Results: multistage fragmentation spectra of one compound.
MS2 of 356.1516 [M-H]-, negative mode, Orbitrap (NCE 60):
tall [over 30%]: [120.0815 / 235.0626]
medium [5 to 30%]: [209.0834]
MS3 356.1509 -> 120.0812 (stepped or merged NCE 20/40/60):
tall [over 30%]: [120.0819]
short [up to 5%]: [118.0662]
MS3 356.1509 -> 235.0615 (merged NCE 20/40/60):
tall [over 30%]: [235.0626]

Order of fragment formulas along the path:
C21H18N5O- -(C13H8N4O)-> C8H10N-
C21H18N5O- -(C8H11N)-> C13H7N4O-
State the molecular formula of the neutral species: C21H19N5O. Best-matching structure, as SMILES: Cc1ccc(NC(=O)Nc2c(-c3ccncc3)nc3ccccn23)cc1C. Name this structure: 1-(3,4-DIMETHYLPHENYL)-3-[2-(PYRIDIN-4-YL)IMIDAZO[1,2-A]PYRIDIN-3-YL]UREA.
